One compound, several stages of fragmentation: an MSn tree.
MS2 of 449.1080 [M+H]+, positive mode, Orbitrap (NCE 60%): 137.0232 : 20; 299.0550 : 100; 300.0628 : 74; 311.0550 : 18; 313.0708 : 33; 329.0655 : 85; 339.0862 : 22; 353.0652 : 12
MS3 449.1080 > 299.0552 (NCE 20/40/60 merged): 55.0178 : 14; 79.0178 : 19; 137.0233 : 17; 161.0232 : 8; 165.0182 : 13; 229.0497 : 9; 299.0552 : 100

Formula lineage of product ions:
C21H21O11+ -(C5H10O5)-> C16H11O6+
1. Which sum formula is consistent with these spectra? C21H20O11
2. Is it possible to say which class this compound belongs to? Flavonoids / Flavonoid glycosides
3. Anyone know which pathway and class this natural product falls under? Shikimates and Phenylpropanoids > Flavonoids
4. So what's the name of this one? Orientin
5. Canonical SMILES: O=c1cc(-c2ccc(O)c(O)c2)oc2c(C3OC(CO)C(O)C(O)C3O)c(O)cc(O)c12
